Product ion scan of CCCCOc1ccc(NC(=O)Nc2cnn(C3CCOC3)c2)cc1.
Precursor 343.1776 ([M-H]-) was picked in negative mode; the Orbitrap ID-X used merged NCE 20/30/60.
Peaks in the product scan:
- dominant: 107.0370, 108.0196 [C4H2N3O-], 164.1071 [C10H14NO-]
- intermediate: 152.0821 [C7H10N3O-], 178.0613 [C8H8N3O2-]
- minor: 343.1764 [C18H23N4O3-], 196.0716
